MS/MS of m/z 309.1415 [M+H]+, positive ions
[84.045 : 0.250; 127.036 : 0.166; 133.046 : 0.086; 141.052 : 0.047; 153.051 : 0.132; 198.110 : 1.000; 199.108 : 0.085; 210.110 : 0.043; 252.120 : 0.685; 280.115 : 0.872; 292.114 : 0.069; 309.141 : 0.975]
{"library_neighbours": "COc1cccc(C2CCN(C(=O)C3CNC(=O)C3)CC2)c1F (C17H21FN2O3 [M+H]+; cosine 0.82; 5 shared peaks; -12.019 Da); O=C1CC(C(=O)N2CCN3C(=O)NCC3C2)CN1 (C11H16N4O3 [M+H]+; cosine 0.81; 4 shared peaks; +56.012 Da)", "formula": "C16H18F2N2O2", "smiles": "O=C1CC(C(=O)N2CCC(c3cccc(F)c3F)CC2)CN1", "instrument": "Bruker timsTOF Pro 2", "collision_energy": "stepped 20/40/60 eV", "ccs": "173.7"}
